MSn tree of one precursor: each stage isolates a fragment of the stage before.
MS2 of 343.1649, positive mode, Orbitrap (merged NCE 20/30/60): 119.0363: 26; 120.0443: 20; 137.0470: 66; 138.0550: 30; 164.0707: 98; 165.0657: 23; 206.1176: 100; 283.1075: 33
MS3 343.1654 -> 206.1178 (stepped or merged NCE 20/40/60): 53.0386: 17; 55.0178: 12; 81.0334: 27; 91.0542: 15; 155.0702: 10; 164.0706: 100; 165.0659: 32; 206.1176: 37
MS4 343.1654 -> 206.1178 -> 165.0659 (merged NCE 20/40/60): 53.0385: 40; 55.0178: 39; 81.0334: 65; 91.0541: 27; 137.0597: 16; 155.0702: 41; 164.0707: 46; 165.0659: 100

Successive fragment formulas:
C19H23N2O4+ -(C7H7NO2)-> C12H16NO2+
{"adduct": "[M+H]+", "formula": "C19H22N2O4", "smiles": "CCOc1cc(C=NNc2ccccc2C(=O)O)ccc1OC(C)C"}
